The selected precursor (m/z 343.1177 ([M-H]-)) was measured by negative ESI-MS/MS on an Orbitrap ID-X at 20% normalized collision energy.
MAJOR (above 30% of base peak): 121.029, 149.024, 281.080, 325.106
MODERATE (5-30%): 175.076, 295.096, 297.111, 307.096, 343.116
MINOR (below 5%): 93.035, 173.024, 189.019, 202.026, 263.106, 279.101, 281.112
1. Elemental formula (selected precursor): C19H19O6-
2. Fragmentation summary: 325.106 C19H17O5-; 307.096 C19H15O4-; 281.080 C17H13O4-; 149.024 C8H5O3-; 121.029 C7H5O2-
3. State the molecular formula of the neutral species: C19H20O6
4. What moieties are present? ketone, phenol, alcohol, benzene ring
5. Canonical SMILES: CC1CC(=O)C2=C(C1)CC(O)C1(O)C2C(=O)c2cccc(O)c2C1O
6. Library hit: Elmycin A
7. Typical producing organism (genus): Streptomyces
